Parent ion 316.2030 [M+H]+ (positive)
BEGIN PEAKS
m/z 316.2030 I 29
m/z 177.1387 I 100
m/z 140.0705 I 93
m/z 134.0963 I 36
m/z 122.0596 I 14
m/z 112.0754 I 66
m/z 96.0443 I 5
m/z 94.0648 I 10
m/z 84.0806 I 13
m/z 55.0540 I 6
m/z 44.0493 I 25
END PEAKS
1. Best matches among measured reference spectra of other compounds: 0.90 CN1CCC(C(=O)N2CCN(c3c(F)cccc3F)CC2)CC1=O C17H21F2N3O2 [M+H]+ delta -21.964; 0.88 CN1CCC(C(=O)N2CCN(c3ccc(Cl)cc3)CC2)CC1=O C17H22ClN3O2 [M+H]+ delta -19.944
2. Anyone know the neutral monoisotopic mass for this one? 315.1947
3. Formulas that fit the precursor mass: C15H26FN3O3 (-0.3 ppm), C11H25N9S (+1.1 ppm), C9H27FN7O2P (+3.0 ppm), C18H25N3O2 (+3.3 ppm); 11 CHNOPSFCl formulas within 5 ppm
4. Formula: C18H25N3O2
5. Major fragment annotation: 177.1387 C11H17N2+; 140.0705 C7H10NO2+; 134.0963 C9H12N+; 112.0754 C6H10NO+; 44.0493 C2H6N+
6. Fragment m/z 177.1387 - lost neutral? C7H9NO2
7. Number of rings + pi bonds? 8
8. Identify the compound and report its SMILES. CN1CCC(C(=O)N2CCC(Cc3cccnc3)CC2)CC1=O
9. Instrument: Orbitrap ID-X
10. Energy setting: NCE 45%
